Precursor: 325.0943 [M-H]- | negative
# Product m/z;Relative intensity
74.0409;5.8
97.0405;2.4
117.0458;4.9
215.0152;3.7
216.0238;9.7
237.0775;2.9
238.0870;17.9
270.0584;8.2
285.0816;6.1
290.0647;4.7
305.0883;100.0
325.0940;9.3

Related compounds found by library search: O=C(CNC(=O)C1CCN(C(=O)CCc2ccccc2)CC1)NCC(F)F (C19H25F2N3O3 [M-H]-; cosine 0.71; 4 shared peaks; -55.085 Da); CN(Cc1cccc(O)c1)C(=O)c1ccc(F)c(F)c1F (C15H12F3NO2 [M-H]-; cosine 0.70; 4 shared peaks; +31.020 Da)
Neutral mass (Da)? 326.1013
Molecular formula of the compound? C14H16F2N4OS
Major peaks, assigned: 305.0883 C14H14FN4OS-, 285.0816 C14H13N4OS-, 270.0584 C13H10N4OS-, 238.0870 C13H10N4O-, 216.0238 C10H6N3OS-
Give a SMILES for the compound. C(=O)(Nc1c(SC)cnn1-c1ccccc1)N(C)CC(F)F
Instrument: Bruker timsTOF Pro 2
Energy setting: 20/40/60 eV combined
CCS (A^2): 169.9
